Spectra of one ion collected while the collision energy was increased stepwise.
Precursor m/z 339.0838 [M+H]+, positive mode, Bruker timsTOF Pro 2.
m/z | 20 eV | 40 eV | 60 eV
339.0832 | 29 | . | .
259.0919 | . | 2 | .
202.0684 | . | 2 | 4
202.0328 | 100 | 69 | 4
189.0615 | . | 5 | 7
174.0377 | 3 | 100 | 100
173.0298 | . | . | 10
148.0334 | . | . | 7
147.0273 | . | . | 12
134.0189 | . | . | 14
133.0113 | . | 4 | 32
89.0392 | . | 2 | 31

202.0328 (C11H8NOS+) dominates at low energy and 174.0377 (C10H8NS+) at high energy.
Formula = C15H18N2O3S2
Smiles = Cc1nc(-c2cccc(C(=O)NC(C)CS(C)(=O)=O)c2)cs1
